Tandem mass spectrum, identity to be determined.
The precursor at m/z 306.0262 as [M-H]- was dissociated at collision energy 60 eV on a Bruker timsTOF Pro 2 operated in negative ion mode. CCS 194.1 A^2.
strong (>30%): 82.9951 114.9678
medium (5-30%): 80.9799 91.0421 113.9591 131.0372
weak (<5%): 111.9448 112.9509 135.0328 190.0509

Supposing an [M-H]- ion, M works out to 306.0262 + 1.0073 = 307.0335 Da.
65 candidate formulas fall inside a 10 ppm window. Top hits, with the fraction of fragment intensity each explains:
C14H13NO3S2 -0.7 ppm, 100%
C9H14ClN5OS2 +2.1 ppm, 100%
C8H14N5O2PS2 +2.7 ppm, 100%
C11H14FNO4S2 -4.4 ppm, 100%
C6H12ClF2N5O3S +5.6 ppm, 99%
Parsimony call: C14H13NO3S2 (-0.7 ppm, RDBE 9) beats C9H14ClN5OS2, which covers the fragments equally but needs more heteroatom kinds.
So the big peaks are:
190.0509 C10H8NO3-, loss of C4H4S2
131.0372 C8H5NO-, loss of C6H7O2S2
114.9678 C4H3S2-, loss of C10H9NO3
113.9591 C4H2S2-, loss of C10H10NO3
82.9951 C4H3S-, loss of C10H9NO3S
80.9799 C4HS-, loss of C10H11NO3S
Q: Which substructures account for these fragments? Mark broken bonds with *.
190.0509 *CC(=O)Nc1ccc(C(=O)OC)cc1
131.0372 *CC(=O)Nc1ccc(*)cc1
114.9678 *Sc1cccs1
113.9591 *Sc1cccs1
The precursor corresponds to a C14H13NO3S2 species with structure COC(=O)c1ccc(NC(=O)CSc2cccs2)cc1.
